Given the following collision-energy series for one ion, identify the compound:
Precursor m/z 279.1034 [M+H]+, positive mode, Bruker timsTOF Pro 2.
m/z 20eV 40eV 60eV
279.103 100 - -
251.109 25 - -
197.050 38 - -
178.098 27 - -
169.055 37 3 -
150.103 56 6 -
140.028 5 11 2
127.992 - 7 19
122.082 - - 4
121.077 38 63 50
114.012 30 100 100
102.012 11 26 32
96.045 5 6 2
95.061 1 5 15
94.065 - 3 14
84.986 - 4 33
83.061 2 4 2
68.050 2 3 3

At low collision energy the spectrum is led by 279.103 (C11H15N6OS+); at high energy, 114.012 (C3H4N3S+) takes over.
fragments: 251.109 C10H15N6S+; 197.050 C7H9N4OS+; 178.098 C9H12N3O+; 169.055 C6H9N4S+; 150.103 C8H12N3+; 127.992 C3H2N3OS+; 121.077 C7H9N2+; 114.012 C3H4N3S+
formula: C11H14N6OS
smiles: O=C(CN1CC(n2cc(C)cn2)C1)Nc1nncs1
name: 2-[3-(4-methyl-1H-pyrazol-1-yl)azetidin-1-yl]-N-(1,3,4-thiadiazol-2-yl)acetamide
